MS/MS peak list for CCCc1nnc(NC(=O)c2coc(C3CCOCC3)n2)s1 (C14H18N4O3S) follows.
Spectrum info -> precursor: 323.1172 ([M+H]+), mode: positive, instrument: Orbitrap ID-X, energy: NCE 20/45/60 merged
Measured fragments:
57.070 5 C4H9+
67.054 15 C5H7+
68.049 5 C4H6N+
79.054 12
87.001 6 C2H3N2S+
94.065 23 C6H8N+
95.049 7
96.081 11 C6H10N+
106.065 13 C7H8N+
122.060 14 C7H8NO+
124.076 12 C7H10NO+
134.060 9 C8H8NO+
150.055 23 C8H8NO2+
152.071 18 C8H10NO2+
162.055 9 C9H8NO2+
170.038 7 C6H8N3OS+
180.066 8 C9H10NO3+
198.076 48
211.065 32 C8H11N4OS+
323.117 100 C14H19N4O3S+
